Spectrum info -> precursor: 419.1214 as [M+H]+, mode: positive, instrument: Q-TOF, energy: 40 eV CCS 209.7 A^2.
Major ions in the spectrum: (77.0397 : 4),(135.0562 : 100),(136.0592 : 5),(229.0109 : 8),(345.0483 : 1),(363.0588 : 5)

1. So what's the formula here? C19H22N4O3S2
2. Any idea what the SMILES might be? CC(C)(C)n1nc(C(=O)Nc2nc3ccc(S(C)(=O)=O)cc3s2)cc1C1CC1
